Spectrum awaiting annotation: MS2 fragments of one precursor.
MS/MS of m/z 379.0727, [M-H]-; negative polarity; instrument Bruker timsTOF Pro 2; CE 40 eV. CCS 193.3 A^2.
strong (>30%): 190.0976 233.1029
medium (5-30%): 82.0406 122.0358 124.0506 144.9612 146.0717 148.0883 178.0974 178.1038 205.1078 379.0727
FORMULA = C17H18Cl2N4O2
NAME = N-{3-[1-(2,5-dichlorobenzoyl)piperidin-3-yl]-1H-pyrazol-4-yl}acetamide
SMILES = CC(=O)Nc1c[nH]nc1C1CCCN(C(=O)c2cc(Cl)ccc2Cl)C1
